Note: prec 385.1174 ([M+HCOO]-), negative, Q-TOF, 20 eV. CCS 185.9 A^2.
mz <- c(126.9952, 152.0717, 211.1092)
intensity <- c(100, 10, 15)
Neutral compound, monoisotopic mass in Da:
340.1190
Chemical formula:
C16H21ClN2O4
Exercise: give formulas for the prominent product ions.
211.1092 C10H15N2O3-, 152.0717 C8H10NO2-, 126.9952 C6H4ClO-
SMILES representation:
NC(=O)CC1(O)CCCN(C(=O)CCOc2ccccc2Cl)C1
